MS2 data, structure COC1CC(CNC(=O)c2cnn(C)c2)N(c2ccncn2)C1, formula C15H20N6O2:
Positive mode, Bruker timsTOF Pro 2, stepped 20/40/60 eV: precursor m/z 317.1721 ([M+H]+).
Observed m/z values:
109.040 69 C5H5N2O+
120.056 6 C6H6N3+
137.059 4
152.083 3 C7H10N3O+
160.088 11 C9H10N3+
192.114 12 C10H14N3O+
285.146 3 C14H17N6O+
317.173 100 C15H21N6O2+
Ion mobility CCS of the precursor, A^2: 177.6
